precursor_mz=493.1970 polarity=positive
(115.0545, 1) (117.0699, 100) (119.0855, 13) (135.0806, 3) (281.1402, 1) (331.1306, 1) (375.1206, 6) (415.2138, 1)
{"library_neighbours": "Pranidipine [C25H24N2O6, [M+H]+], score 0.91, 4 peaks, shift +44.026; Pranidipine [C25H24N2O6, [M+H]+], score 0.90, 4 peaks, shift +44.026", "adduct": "[M+H]+", "formula": "C27H28N2O7", "precursor_ion": "C27H29N2O7+", "fragments": "119.0855 C9H11+, 117.0699 C9H9+", "class": "Organoheterocyclic compounds > Pyridines and derivatives > Hydropyridines", "groups": "ester; methoxy; nitro; benzene ring", "smiles": "c1cccc(C=CCOC(=O)C2=C(C)NC(C)=C(C(=O)OCCOC)C2c2cccc([N+](=O)[O-])c2)c1", "name": "cilnidipine", "instrument": "Orbitrap ID-X", "collision_energy": "15% (normalized)"}
